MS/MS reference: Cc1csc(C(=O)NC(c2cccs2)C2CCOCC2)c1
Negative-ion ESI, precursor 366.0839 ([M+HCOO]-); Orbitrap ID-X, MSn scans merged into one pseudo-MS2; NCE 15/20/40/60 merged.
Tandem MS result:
- S (above 30% of base peak): 97.012 [C5H5S-] 320.078 [C16H18NO2S2-]
- M (5-30%): 44.998 56.980 110.061 [C6H8NO-] 222.059 [C11H12NO2S-] 41.998 [CNO-] 82.996 [C4H3S-]
- W (below 5%): 179.053 [C10H11OS-] 70.996
